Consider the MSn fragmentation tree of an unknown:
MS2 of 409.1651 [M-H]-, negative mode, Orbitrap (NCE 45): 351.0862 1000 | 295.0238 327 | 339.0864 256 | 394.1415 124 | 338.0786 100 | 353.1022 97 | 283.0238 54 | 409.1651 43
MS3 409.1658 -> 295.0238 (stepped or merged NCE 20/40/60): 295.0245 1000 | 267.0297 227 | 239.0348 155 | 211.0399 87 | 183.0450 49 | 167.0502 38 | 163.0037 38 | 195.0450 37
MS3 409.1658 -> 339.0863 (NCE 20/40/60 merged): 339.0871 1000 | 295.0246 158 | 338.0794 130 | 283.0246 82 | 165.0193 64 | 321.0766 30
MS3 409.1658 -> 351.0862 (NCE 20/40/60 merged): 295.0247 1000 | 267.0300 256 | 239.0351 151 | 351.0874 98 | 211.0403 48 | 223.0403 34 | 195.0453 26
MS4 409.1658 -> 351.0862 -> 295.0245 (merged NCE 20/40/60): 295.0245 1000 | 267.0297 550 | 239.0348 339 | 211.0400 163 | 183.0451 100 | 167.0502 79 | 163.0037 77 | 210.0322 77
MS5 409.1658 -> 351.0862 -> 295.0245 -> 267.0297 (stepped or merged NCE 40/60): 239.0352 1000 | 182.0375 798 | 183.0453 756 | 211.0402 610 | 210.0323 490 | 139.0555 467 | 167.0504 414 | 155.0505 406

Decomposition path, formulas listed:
C24H25O6- -(C5H10)-> C19H15O6-
C24H25O6- -(C4H10)-> C20H15O6- -(C4H8)-> C16H7O6- -(CO)-> C15H7O5-
Deduce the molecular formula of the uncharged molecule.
C24H26O6
Predicted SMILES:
COc1c(O)cc2oc3cc(O)c4c(c3c(=O)c2c1CC=C(C)C)OC(C)(C)CC4
Name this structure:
1-Isomangostin
